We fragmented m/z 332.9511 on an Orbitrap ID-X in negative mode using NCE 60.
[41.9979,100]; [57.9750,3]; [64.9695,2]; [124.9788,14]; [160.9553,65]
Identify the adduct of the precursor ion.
[M-H]-
Formula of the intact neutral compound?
C11H8Cl2N2O4S
Which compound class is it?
Halobenzenes
SMILES:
O=C(O)CSc1nnc(COc2ccc(Cl)cc2Cl)o1
